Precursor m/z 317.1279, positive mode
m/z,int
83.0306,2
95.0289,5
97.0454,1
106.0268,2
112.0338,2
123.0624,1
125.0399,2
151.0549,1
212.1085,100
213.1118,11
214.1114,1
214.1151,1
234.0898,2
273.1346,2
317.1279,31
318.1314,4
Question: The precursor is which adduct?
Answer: [M+Na]+
Question: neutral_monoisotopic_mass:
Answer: 294.1380
Question: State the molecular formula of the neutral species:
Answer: C15H19FN2O3
Question: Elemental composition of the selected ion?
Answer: C15H19FN2NaO3+
Question: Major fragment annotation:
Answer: 212.1085 C11H15FNO2+, 95.0289 C6H4F+
Question: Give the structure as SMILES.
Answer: Cc1cc(CN(C)CC(O)COc2ccc(F)cc2)no1
Question: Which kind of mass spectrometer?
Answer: Bruker timsTOF Pro 2
Question: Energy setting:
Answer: stepped 20/40/60 eV
Question: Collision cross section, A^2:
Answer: 173.0
